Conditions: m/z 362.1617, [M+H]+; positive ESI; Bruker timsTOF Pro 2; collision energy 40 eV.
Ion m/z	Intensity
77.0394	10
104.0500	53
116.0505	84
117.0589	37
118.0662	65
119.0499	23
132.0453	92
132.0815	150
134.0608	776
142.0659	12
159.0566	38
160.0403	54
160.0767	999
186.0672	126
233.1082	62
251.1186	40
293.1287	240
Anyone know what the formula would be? C20H19N5O2
Structural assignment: c1(C(=O)NC2CC(=O)N(c3ccccc3)C2)ccccc1Cn1cncn1
